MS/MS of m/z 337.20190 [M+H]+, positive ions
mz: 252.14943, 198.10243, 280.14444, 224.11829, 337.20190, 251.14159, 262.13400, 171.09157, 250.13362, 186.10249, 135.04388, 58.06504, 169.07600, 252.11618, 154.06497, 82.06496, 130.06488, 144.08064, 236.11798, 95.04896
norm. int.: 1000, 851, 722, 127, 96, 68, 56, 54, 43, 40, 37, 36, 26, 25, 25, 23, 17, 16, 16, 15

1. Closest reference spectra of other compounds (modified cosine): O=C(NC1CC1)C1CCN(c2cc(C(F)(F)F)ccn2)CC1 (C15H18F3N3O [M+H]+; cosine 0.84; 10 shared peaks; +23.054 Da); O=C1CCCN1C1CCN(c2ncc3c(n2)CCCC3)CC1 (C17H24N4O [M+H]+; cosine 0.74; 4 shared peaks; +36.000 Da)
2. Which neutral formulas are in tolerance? C16H29FO6 (-0.6 ppm), C20H24N4O (-1.2 ppm), C15H24F4N4 (+2.7 ppm), C19H28O5 (+2.8 ppm), C17H30F2O2S (+3.5 ppm); 13 CHNOPSFCl formulas within 5 ppm
3. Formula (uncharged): C20H24N4O
4. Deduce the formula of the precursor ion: C20H25N4O+
5. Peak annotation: 280.14444 C17H18N3O+; 252.14943 C16H18N3+; 198.10243 C12H12N3+
6. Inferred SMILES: Cc1ccccc1-c1ccc(N2CCC(C(=O)NC3CC3)CC2)nn1
7. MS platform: Orbitrap ID-X
8. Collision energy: NCE 45
